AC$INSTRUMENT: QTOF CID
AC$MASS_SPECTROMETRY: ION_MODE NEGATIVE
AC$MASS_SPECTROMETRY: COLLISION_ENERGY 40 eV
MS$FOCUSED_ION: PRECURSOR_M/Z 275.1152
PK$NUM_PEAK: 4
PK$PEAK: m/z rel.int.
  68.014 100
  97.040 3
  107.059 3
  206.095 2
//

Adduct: [M-H]-
Precursor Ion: C13H15N4O3-
Fragments: 97.040 C4H5N2O-, 68.014 C3H2NO-
Formula: C13H16N4O3
Smiles: C1c2c(C(=O)NCc3ccon3)n[nH]c2C(C)OC1C
